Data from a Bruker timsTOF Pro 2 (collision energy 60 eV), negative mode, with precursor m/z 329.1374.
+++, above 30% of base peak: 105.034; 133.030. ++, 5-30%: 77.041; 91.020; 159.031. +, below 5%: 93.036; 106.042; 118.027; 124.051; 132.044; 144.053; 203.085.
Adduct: [M-H]-
Formula: C15H18N6O3
Groups: amide, methoxy, benzene ring, piperazine
Smiles: COc1ccccc1C(=O)N1CCN(C(=O)Cn2cnnn2)CC1
